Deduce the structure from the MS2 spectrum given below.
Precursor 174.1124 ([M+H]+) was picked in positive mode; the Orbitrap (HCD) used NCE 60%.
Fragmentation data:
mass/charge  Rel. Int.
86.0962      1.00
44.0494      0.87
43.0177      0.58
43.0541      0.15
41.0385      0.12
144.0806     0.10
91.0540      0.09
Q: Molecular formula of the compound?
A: C8H15NO3
Q: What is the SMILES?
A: CC(=O)NC(CC(C)C)C(=O)O
Q: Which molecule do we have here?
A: N-Acetyl-L-leucine
Q: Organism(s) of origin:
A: Phaseolus vulgaris, Mus musculus
